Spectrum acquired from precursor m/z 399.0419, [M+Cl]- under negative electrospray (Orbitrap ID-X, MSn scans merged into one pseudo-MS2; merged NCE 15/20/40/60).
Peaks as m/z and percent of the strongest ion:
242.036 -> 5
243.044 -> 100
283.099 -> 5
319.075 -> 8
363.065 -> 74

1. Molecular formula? C19H13ClN4O2
2. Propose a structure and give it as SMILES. O=C(O)c1cccc(Nc2c(-c3cccc(Cl)c3)nc3cnccn23)c1
